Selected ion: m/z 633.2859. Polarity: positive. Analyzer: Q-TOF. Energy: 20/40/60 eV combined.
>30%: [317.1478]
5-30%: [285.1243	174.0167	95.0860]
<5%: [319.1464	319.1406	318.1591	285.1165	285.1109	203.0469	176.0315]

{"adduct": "[2M+H]+", "formula": "C15H19F3N2O2", "smiles": "COCC1(C)CCN(C(=O)c2ccc(C(F)(F)F)nc2)CC1"}
